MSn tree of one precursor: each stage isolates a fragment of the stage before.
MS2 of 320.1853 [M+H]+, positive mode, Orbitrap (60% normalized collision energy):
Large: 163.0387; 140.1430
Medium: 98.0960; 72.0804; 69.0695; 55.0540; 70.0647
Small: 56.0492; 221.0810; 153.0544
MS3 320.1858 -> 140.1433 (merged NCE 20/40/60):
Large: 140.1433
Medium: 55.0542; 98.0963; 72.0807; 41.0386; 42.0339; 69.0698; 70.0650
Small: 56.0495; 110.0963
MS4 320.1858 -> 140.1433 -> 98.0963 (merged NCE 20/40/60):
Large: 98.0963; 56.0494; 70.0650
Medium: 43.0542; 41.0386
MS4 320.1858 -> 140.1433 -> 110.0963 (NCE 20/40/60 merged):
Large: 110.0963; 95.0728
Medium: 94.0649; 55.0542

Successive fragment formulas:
C18H26NO4+ -(C9H8O4)-> C9H18N+ -(C3H6)-> C6H12N+
C18H26NO4+ -(C9H8O4)-> C9H18N+ -(C2H6)-> C7H12N+
- Anyone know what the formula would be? C18H25NO4
- Output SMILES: C1COc2ccc(C(=O)OC(C)CN3CCC(C)CC3)cc2O1
- Proper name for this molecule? 1-(4-methylpiperidin-1-yl)propan-2-yl 2,3-dihydro-1,4-benzodioxine-6-carboxylate
